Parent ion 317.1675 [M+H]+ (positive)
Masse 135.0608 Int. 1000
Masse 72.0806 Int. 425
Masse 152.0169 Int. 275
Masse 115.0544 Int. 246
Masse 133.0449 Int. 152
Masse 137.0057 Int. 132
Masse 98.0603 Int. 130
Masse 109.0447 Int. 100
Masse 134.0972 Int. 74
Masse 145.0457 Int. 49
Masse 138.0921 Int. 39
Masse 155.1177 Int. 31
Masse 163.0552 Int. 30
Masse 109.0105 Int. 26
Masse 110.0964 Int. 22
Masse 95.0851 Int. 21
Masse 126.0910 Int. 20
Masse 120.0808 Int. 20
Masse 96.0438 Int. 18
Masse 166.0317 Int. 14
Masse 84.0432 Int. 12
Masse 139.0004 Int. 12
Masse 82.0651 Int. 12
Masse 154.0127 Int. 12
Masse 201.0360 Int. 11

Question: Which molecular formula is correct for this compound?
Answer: C18H21FN2O2
Question: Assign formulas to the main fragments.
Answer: 135.0608 C9H8F+, 133.0449 C9H6F+, 115.0544 C9H7+, 98.0603 C5H8NO+, 72.0806 C4H10N+
Question: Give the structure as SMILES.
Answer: O=C(CC=Cc1cccc(F)c1)NCC1CC(=O)N(C2CC2)C1
Question: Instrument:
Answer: Bruker timsTOF Pro 2
Question: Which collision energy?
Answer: 40 eV
Question: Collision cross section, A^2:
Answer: 173.3
